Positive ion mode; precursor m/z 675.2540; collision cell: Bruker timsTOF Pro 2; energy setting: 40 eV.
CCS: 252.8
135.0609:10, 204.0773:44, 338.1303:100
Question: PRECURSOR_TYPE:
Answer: [2M+H]+
Question: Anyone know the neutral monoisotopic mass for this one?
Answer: 337.1227
Question: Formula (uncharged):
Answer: C19H16FN3O2
Question: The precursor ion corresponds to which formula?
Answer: C38H33F2N6O4+
Question: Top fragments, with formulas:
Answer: 338.1303 C19H17FN3O2+, 204.0773 C10H10N3O2+, 135.0609 C9H8F+
Question: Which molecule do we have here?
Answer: N-(6-fluoro-2,3-dihydro-1H-inden-1-yl)-3-(5-methyl-1,3,4-oxadiazol-2-yl)benzamide
Question: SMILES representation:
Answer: Cc1nnc(-c2cccc(C(=O)NC3CCc4ccc(F)cc43)c2)o1
